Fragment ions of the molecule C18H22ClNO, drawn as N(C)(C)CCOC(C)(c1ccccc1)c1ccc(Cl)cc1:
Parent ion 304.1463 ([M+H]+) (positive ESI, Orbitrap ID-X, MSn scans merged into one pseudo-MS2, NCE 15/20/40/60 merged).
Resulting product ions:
MZ:
72.0807 75.0229 90.0911 95.0490 102.0463 103.0541 137.0152 165.0698 178.0776 179.0854 180.0933 215.0621
RelativeIntensity:
14.3 11.7 22.1 8.9 22.5 28.1 37.7 29.4 32.8 32.6 26.8 100.0
